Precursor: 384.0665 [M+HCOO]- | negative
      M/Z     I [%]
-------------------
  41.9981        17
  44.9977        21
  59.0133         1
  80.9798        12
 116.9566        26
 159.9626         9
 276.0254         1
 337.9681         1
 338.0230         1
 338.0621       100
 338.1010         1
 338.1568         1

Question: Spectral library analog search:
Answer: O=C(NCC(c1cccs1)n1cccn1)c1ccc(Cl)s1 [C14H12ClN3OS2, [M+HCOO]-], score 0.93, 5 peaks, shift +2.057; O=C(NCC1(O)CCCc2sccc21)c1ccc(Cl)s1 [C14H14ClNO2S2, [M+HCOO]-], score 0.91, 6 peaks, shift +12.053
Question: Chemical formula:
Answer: C16H18ClNO3S
Question: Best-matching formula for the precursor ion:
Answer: C17H19ClNO5S-
Question: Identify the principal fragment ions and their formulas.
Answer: 338.0621 C16H17ClNO3S-, 159.9626 C5H3ClNOS-, 116.9566 C4H2ClS-, 80.9798 C4HS-, 41.9981 CNO-
Question: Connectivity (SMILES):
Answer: Cc1ccc(C(CNC(=O)c2ccc(Cl)s2)OCCO)cc1
Question: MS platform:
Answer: Orbitrap ID-X
Question: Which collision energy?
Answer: NCE 15/20/60 merged
